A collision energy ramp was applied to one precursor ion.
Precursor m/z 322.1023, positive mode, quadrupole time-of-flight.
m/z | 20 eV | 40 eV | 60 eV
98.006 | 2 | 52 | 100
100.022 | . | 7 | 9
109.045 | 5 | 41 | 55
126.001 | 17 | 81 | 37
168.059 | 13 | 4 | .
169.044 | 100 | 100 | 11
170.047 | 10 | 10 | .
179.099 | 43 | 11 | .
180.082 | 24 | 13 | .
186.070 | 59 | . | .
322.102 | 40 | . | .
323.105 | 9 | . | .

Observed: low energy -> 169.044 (C7H9N2OS+) base peak; high energy -> 98.006 (C4H4NS+) base peak.
ADDUCT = [M+H]+
FRAGMENTS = 180.082 C10H11FNO+; 179.099 C10H12FN2+; 169.044 C7H9N2OS+; 168.059 C7H10N3S+; 126.001 C5H4NOS+; 109.045 C7H6F+; 98.006 C4H4NS+
FORMULA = C15H16FN3O2S
SMILES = Cc1ncc(C(=O)NCCNC(=O)Cc2ccc(F)cc2)s1
NAME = 2-(4-fluorophenyl)-N-{2-[(2-methyl-1,3-thiazol-5-yl)formamido]ethyl}acetamide
